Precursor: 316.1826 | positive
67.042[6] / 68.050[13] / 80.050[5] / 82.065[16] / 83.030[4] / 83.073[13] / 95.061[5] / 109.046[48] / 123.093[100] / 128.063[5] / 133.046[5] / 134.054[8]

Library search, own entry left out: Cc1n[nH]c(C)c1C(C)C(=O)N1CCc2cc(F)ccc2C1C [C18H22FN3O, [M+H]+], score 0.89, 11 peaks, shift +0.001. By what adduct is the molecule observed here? [M+H]+. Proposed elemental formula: C18H22FN3O. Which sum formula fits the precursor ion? C18H23FN3O+. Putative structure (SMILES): Cc1n[nH]c(C)c1C(C)C(=O)N1CCCC1c1ccc(F)cc1. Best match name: 2-(3,5-dimethyl-1H-pyrazol-4-yl)-1-[2-(4-fluorophenyl)pyrrolidin-1-yl]propan-1-one. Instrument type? Bruker timsTOF Pro 2. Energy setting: 60 eV. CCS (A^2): 178.6.
